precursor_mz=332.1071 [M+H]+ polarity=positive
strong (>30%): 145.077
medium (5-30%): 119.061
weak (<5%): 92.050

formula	C16H17N3O3S
fragments	145.077 C9H9N2+, 119.061 C7H7N2+
groups	methoxy, sulfonamide, benzene ring, pyridine, imidazole
smiles	COc1ccc(S(=O)(=O)NCc2cn3ccc(C)cc3n2)cc1
instrument	Bruker timsTOF Pro 2
collision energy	40 eV
ccs	179.3
